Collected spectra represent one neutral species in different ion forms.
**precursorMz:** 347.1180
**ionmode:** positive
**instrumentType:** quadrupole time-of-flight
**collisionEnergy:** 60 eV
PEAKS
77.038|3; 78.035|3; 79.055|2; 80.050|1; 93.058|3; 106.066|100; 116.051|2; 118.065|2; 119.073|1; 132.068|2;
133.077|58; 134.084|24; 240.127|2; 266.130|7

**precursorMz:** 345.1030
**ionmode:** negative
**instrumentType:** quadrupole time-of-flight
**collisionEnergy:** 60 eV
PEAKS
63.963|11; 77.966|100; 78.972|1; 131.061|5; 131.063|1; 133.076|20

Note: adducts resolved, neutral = 346.1107 from 347.1180 as [M+H]+; 346.1103 from 345.1030 as [M-H]-.
FORMULA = C16H18N4O3S
FRAGMENTS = from the [M-H]- precursor, 133.076 C8H9N2-; 131.061 C8H7N2-; 77.966 NO2S-; 63.963 O2S-
SMILES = NS(=O)(=O)N1CCc2ccc(NC(=O)CCc3ccncc3)cc21
